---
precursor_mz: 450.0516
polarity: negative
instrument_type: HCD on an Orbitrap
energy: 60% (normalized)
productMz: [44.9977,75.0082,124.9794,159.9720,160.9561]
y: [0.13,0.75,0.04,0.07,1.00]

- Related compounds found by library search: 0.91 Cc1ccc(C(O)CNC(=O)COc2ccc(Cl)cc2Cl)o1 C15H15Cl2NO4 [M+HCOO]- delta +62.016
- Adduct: [M+HCOO]-
- From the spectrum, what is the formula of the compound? C20H17Cl2NO4
- Which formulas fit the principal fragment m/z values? 160.9561 C6H3Cl2O-, 124.9794 C6H2ClO-
- Resolved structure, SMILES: O=C(COc1ccc(Cl)cc1Cl)NCC(O)c1ccc(-c2ccco2)cc1
